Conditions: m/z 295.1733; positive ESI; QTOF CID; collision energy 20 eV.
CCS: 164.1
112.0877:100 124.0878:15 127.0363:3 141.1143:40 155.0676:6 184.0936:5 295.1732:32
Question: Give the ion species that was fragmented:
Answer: [M+H]+
Question: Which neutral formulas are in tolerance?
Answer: C15H20F2N4 (+1.4 ppm), C17H26O2S (+2.3 ppm), C14H24F2O4 (+6.0 ppm), C14H30O2S2 (-9.2 ppm); 16 CHNOPSFCl formulas within 10 ppm
Question: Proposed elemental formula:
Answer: C15H20F2N4
Question: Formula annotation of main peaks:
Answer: 141.1143 C6H13N4+, 124.0878 C6H10N3+, 112.0877 C5H10N3+
Question: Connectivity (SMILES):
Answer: CCc1nnc(CNC(CC)c2cc(F)ccc2F)n1C
